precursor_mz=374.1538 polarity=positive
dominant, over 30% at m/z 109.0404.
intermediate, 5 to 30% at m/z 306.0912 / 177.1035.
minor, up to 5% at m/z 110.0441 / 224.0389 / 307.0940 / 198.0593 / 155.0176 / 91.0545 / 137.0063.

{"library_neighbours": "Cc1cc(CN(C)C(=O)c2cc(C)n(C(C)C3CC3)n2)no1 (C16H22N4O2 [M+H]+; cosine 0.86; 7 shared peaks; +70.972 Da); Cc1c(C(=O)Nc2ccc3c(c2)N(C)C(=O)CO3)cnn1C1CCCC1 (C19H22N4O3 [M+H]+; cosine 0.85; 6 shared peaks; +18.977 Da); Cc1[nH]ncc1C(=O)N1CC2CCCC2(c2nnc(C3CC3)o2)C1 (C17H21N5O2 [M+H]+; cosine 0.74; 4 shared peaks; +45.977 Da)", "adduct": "[M+H]+", "candidate_formulas": "C14H26F3N3OS2 (-1.1 ppm), C19H23N3O3S (+1.4 ppm), C14H24ClN7OS (+3.7 ppm), C11H22ClF2N7O3 (+6.6 ppm); 86 CHNOPSFCl formulas within 10 ppm", "formula": "C19H23N3O3S", "smiles": "c1nn(C2CCCC2)c(C)c1C(=O)N1CCS(=O)(=O)c2ccccc2C1", "instrument": "Bruker timsTOF Pro 2", "collision_energy": "40 eV", "ccs": "190.0"}
